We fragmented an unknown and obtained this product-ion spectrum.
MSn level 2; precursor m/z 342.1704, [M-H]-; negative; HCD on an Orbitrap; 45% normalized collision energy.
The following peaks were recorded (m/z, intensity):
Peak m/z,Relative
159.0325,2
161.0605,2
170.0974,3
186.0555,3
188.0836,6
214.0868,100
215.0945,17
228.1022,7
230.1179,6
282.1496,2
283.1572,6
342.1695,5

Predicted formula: C20H25NO4. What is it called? Cilomilast. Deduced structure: COc1ccc(C2(C#N)CCC(C(=O)O)CC2)cc1OC1CCCC1.
